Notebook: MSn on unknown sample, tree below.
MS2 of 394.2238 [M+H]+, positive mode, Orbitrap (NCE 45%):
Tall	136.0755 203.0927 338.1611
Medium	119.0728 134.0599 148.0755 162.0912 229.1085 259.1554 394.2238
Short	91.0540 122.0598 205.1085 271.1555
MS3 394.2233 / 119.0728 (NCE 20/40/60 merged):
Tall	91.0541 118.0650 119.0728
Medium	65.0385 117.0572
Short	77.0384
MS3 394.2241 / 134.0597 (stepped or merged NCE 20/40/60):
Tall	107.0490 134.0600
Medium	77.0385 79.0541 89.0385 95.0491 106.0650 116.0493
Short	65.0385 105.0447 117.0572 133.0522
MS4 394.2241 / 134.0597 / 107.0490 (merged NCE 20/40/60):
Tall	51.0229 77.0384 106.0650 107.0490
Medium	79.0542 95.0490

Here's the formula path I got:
C22H28N5O2+, minus C14H19N4O2 gives C8H9N+
C22H28N5O2+, minus C14H20N4O gives C8H8NO+, minus CHN gives C7H7O+
Top-ranked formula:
C22H27N5O2
Compound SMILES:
CCC(C)n1ncn(-c2ccc(N3CCN(c4ccc(O)cc4)CC3)cc2)c1=O
